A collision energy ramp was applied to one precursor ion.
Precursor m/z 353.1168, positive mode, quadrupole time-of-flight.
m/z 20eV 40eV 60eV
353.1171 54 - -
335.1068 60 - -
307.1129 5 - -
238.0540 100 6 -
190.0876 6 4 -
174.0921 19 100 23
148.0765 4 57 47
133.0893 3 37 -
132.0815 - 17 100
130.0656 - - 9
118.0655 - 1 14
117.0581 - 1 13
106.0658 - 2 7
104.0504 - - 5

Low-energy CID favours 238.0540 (C11H12NO3S+), whereas high-energy CID favours 132.0815 (C9H10N+).
What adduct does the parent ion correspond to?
[M+H]+
Label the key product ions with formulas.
335.1068 C16H19N2O4S+, 238.0540 C11H12NO3S+, 174.0921 C11H12NO+, 148.0765 C9H10NO+, 133.0893 C9H11N+, 132.0815 C9H10N+, 118.0655 C8H8N+, 117.0581 C8H7N+
Molecular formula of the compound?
C16H20N2O5S
Which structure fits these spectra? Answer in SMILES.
C(=O)(O)C1CC(NS(=O)(=O)c2ccc3c(c2)CCCN3C(C)=O)C1
Which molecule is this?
(1r,3r)-3-(1-acetyl-1,2,3,4-tetrahydroquinoline-6-sulfonamido)cyclobutane-1-carboxylic acid
